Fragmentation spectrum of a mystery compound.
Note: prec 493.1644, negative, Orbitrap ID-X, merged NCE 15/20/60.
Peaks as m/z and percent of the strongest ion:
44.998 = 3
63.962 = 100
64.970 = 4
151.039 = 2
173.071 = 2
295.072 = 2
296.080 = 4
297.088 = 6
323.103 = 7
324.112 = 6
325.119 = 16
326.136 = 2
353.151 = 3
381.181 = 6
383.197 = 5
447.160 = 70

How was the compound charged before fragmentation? [M+HCOO]-. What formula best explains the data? C22H28N2O6S. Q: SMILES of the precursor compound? CCOc1cc(C(=O)Nc2ccc(N3CCCS3(=O)=O)cc2)cc(OCC)c1OCC.
